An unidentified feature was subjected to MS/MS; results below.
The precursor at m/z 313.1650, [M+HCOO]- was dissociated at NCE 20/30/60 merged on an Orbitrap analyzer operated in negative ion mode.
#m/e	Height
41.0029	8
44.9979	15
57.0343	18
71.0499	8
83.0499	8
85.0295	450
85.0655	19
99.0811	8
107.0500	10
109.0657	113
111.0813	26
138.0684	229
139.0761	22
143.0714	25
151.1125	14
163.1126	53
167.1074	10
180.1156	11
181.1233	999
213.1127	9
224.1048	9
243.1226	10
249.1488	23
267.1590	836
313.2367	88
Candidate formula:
C15H24O4
What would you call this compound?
Acoric acid
Inferred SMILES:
CC(C)C(=O)C1(C(C)CC(=O)O)CCC(C)C(=O)C1
What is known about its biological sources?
Solanum lycopersicum
